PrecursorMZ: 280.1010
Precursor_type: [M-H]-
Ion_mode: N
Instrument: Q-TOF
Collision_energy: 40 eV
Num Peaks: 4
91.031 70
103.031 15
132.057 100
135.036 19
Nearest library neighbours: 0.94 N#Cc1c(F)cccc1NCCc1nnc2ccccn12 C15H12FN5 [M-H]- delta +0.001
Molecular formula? C15H12FN5
Enter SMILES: c1cccc2nnc(CCNc3ccc(C#N)cc3F)n12
Title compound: 3-fluoro-4-[(2-{[1,2,4]triazolo[4,3-a]pyridin-3-yl}ethyl)amino]benzonitrile
